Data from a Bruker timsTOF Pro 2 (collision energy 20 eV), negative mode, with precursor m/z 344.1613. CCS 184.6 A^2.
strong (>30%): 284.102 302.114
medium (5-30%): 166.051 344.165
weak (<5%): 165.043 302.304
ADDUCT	[M-H]-
FORMULA	C18H23N3O4
SMILES	COC(=O)c1cccc(NC(=O)CCc2cnn(C)c2)c1OC(C)C
